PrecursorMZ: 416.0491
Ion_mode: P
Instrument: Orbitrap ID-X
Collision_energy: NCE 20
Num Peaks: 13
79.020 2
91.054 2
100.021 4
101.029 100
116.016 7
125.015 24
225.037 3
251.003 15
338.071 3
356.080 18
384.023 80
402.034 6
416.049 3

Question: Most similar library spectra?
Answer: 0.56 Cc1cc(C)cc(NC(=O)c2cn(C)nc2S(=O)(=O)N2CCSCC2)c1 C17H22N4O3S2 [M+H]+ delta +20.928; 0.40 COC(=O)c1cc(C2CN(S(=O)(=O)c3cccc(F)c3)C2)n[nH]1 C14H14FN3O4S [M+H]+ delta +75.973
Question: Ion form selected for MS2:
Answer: [M+H]+
Question: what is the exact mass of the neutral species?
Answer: 415.0427
Question: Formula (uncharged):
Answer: C16H18ClN3O4S2
Question: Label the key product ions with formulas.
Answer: 384.023 C15H15ClN3O3S2+; 125.015 C7H6Cl+; 101.029 C4H7NS+
Question: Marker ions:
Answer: 125.015 = chlorobenzyl; 91.054 = benzyl/tropylium
Question: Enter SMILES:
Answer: COC(=O)c1cn(Cc2ccc(Cl)cc2)nc1S(=O)(=O)N1CCSCC1
